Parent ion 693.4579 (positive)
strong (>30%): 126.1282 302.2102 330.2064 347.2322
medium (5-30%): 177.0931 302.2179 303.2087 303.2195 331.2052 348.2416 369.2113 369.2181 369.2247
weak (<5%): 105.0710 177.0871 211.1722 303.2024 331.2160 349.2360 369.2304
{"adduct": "[2M+H]+", "formula": "C20H30N2O3", "smiles": "Cc1ccc(OCCC(=O)NC2(C(N)=O)CCC(C)(C)CC2)cc1C", "instrument": "Bruker timsTOF Pro 2", "collision_energy": "stepped 20/40/60 eV", "ccs": "271.4"}
